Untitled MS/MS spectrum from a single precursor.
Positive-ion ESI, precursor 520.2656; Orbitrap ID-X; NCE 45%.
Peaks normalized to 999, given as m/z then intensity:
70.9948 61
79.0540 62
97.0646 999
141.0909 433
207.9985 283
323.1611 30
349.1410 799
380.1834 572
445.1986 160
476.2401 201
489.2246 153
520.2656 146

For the [M+H]+ case the neutral comes to 520.2656 - 1.0073 = 519.2583 Da.
Elemental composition C27H33N7O4 (-2.1 ppm, RDBE 15), picked from 108 formulas within 5 ppm.
Fragments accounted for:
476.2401 C25H30N7O3+, loss of C2H4O
380.1834 C19H22N7O2+, loss of C8H12O2
349.1410 C18H17N6O2+, loss of C9H17NO2
141.0909 C8H13O2+, loss of C19H21N7O2
97.0646 C6H9O+, loss of C21H25N7O3
The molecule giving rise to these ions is CNC(=O)Nc1ccc(-c2nc(N3CC4CCC(C3)O4)c3cnn(C4CCC5(CC4)OCCO5)c3n2)cc1 (C27H33N7O4).
